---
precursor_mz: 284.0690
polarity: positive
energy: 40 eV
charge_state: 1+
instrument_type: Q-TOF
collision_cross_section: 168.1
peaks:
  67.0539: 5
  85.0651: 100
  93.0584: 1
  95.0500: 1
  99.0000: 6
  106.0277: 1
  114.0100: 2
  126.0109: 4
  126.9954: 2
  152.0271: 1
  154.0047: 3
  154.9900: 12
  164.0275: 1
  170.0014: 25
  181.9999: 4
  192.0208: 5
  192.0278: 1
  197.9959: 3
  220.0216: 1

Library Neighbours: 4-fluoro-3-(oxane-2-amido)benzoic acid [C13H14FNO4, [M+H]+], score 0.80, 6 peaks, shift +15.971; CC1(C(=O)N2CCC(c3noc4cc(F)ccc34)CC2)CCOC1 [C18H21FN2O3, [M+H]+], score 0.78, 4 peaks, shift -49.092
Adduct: [M+H]+
Candidate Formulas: C14H9F4NO (-1.1 ppm), C13H14ClNO4 (+2.1 ppm), C14H10ClN5 (-2.6 ppm), C12H14NO5P (+2.7 ppm); 39 CHNOPSFCl formulas within 10 ppm
Formula: C13H14ClNO4
Fragments: 192.0208 C10H7ClNO+, 170.0014 C7H5ClNO2+, 154.9900 C7H4ClO2+, 85.0651 C5H9O+, 67.0539 C5H7+
Smiles: O=C(O)c1cc(Cl)cc(NC(=O)C2CCCCO2)c1
Name: 3-chloro-5-(oxane-2-amido)benzoic acid
